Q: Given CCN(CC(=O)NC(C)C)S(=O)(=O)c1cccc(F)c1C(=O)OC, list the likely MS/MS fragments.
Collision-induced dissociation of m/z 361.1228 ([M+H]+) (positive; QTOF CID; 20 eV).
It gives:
ProductMz, Relative, Annotation
287.0500, 1.00, C11H12FN2O4S+
216.9972, 0.79, C8H6FO4S+
260.0391, 0.47, C10H11FNO4S+
244.0442, 0.40, C10H11FNO3S+
329.0970, 0.32, C14H18FN2O4S+
361.1232, 0.15, C15H22FN2O5S+
301.0652, 0.07, C12H14FN2O4S+
289.0479, 0.07, 
218.9940, 0.06, 
262.0369, 0.04, 
Ion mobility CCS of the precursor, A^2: 174.3
